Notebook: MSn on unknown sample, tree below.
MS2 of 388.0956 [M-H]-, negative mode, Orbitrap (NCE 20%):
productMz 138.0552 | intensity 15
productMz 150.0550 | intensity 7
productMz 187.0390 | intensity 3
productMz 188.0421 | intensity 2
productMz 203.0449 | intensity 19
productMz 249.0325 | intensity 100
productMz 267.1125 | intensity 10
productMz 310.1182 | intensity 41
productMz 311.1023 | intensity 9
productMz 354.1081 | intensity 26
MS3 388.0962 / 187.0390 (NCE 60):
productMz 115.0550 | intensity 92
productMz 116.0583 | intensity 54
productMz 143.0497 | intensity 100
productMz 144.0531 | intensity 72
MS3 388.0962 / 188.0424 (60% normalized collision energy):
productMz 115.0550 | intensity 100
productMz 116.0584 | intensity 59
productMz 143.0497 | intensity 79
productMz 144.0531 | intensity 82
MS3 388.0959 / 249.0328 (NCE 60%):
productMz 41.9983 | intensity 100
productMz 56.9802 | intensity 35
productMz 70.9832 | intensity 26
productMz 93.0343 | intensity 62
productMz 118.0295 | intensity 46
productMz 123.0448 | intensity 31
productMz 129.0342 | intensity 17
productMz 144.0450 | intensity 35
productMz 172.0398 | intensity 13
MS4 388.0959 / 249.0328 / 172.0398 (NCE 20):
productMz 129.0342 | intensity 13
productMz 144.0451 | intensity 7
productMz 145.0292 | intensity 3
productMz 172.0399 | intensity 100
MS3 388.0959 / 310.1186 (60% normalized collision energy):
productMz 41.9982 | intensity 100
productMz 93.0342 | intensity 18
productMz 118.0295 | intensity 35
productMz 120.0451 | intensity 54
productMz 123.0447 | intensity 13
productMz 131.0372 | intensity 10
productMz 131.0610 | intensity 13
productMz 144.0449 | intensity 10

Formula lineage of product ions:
C18H18N3O5S-, minus C8H10NO5 gives C10H8N2S-
C18H18N3O5S-, minus C7H9NO2 gives C11H9N2O3S-, minus CH3NOS gives C10H6NO2-
C18H18N3O5S-, minus CH2O2S gives C17H16N3O3-
formula: C18H19N3O5S
class: Organoheterocyclic compounds > Lactams > Beta lactams
smiles: C1(C(=O)O)=C(C=CC)CSC2C(NC(=O)C(N)c3ccc(O)cc3)C(=O)N12
name: Cefprozil
